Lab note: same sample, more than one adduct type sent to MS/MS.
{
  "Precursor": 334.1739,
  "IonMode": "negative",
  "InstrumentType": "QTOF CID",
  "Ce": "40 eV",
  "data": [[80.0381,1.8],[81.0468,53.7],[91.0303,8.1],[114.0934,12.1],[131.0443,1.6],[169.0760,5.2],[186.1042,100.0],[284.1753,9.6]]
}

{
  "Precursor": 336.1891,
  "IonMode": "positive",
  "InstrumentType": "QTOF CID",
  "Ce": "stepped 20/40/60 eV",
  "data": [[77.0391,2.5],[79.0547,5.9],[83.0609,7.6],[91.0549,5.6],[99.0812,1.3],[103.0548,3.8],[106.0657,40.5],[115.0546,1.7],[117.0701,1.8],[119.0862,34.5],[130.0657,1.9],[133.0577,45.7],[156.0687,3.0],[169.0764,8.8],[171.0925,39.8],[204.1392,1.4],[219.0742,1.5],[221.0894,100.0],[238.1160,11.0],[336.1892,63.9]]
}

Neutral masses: 335.1812 from 334.1739 as [M-H]-; 335.1818 from 336.1891 as [M+H]+.
Question: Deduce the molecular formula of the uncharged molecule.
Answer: C18H23F2N3O
Question: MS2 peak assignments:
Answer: from the [M+H]+ precursor, 238.1160 C12H14F2N3+; 221.0894 C12H11F2N2+; 169.0764 C11H9N2+; 133.0577 C5H7F2N2+; 83.0609 C4H7N2+
Question: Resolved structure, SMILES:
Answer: CC(C)(C)CC(=O)NC(Cc1nccn1C(F)F)c1ccccc1
Question: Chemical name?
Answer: N-{2-[1-(difluoromethyl)-1H-imidazol-2-yl]-1-phenylethyl}-3,3-dimethylbutanamide
